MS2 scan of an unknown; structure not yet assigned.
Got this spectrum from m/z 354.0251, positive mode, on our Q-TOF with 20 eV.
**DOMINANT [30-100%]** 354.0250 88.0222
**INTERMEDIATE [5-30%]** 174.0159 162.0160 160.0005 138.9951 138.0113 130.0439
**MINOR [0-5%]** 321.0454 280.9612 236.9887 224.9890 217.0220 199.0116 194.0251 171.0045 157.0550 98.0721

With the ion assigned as [M+H]+, the free molecule has mass 354.0251 - 1.0073 = 353.0178.
127 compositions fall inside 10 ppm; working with C13H12ClN5OS2 (+1.8 ppm; RDBE 10).
Sub-formulas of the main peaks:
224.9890 C9H6ClN2OS+, loss of C4H7N3S
174.0159 C5H8N3S2+, loss of C8H5ClN2O
162.0160 C4H8N3S2+, loss of C9H5ClN2O
160.0005 C4H6N3S2+, loss of C9H7ClN2O
130.0439 C4H8N3S+, loss of C9H5ClN2OS
These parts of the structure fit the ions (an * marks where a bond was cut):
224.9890 *SCc1noc(-c2ccc(Cl)cc2)n1
174.0159 *CSc1nnc(N(C)C)s1
162.0160 *Sc1nnc(N(C)C)s1
160.0005 *Sc1nnc(N(C)C)s1
Verdict: s1c(SCc2noc(-c3ccc(Cl)cc3)n2)nnc1N(C)C (formula C13H12ClN5OS2).
Isomeric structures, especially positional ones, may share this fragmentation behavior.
